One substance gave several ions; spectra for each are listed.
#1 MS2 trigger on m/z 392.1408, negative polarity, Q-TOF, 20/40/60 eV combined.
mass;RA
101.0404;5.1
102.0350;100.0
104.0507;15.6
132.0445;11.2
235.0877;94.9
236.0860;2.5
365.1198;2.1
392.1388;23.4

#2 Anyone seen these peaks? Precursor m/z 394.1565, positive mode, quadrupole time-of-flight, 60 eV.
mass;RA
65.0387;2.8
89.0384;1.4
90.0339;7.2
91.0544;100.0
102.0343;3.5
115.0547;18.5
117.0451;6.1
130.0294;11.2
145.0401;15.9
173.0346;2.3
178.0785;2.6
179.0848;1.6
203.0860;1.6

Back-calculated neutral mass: 393.1481 from 392.1408 as [M-H]-, 393.1492 from 394.1565 as [M+H]+.
formula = C25H19N3O2
fragments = from the [M+H]+ precursor, 145.0401 C8H5N2O+; 130.0294 C8H4NO+; 117.0451 C7H5N2+; 115.0547 C9H7+; 91.0544 C7H7+
smiles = O=C(NCC#Cc1ccccc1)c1nn(Cc2ccccc2)c(=O)c2ccccc12
